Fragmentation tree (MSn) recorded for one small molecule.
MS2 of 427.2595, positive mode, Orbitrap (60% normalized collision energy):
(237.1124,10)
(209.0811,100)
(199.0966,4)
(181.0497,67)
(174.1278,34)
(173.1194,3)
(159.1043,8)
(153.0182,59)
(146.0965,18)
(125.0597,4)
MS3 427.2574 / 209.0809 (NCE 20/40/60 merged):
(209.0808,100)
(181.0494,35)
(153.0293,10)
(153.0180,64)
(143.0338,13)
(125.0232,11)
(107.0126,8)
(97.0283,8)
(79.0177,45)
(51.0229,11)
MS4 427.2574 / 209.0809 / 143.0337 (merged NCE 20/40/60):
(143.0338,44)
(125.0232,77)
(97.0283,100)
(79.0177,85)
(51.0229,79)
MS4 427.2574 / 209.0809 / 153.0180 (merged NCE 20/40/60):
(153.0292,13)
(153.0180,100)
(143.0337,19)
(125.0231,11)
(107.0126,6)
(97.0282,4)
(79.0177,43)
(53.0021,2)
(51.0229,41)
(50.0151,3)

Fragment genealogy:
C25H35N2O4+, minus C14H22N2 gives C11H13O4+, minus C4H8 gives C7H5O4+
adduct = [M+H]+
formula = C25H34N2O4
smiles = c1(OCC)cc(C(=O)NCCc2ccc3c(c2)CCCN3C)cc(OCC)c1OCC
